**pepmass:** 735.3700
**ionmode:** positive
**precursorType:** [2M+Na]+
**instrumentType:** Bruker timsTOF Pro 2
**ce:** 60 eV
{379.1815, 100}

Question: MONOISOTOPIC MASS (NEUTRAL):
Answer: 356.1911
Question: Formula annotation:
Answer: C18H26F2N2O3
